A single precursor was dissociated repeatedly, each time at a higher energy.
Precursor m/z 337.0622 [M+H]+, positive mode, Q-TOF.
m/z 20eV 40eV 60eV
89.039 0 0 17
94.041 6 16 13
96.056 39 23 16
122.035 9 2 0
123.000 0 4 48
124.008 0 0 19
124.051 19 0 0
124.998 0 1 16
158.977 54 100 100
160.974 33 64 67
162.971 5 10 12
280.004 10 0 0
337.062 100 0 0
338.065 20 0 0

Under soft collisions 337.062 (C15H15Cl2N4O+) leads; under hard collisions 158.977 (C7H5Cl2+) leads.
Deduce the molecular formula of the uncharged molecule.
C15H14Cl2N4O
Annotation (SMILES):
Nc1nccnc1C(=O)N(Cc1ccc(Cl)c(Cl)c1)C1CC1
